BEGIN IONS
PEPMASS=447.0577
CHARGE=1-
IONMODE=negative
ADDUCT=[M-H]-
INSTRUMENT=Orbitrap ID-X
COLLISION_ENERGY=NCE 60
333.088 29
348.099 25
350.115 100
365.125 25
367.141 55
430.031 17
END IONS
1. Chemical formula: C20H16N8Se
2. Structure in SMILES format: N=C(N)c1ccc2nc(-c3ccc(-c4nc5ccc(C(=N)N)cc5[nH]4)[se]3)[nH]c2c1
